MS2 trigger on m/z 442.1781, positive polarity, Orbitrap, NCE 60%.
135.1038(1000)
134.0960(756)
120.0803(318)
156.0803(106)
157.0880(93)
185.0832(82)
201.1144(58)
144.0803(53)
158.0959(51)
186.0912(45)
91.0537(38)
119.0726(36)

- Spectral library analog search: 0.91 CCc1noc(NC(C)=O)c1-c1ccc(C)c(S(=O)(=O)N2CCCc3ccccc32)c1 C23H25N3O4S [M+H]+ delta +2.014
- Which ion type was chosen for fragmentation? [M+H]+
- Empirical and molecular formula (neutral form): C23H27N3O4S
- Give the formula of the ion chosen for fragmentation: C23H28N3O4S+
- What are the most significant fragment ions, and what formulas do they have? 186.0912 C12H12NO+; 158.0959 C11H12N+; 157.0880 C11H11N+; 135.1038 C9H13N+; 134.0960 C9H12N+; 120.0803 C8H10N+; 119.0726 C8H9N+; 91.0537 C7H7+
- Double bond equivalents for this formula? 12
- Structural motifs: amide, aniline nitrogen, sulfonamide, benzene ring
- Enter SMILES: CCc1noc(NC(C)=O)c1-c1ccc(C)c(S(=O)(=O)Nc2c(C)cc(C)cc2C)c1
- Name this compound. N-(3-ETHYL-4-{4-METHYL-3-[(2,4,6-TRIMETHYLPHENYL)SULFAMOYL]PHENYL}-1,2-OXAZOL-5-YL)ACETAMIDE
